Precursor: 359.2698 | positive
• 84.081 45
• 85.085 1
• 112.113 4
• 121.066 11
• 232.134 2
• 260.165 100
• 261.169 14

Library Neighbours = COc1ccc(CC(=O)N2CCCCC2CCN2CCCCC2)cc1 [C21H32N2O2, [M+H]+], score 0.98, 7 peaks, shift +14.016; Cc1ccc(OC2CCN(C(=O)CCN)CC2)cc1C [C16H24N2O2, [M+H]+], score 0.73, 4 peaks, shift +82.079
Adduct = [M+H]+
Neutral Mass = 358.2620
Formula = C22H34N2O2
Fragments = 260.165 C16H22NO2+, 121.066 C8H9O+, 112.113 C7H14N+, 84.081 C5H10N+
Smiles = COc1ccc(CC(=O)N2CCCCC2CCN2CCCCCC2)cc1
Instrument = Bruker timsTOF Pro 2
Collision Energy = 40 eV
Ccs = 186.8
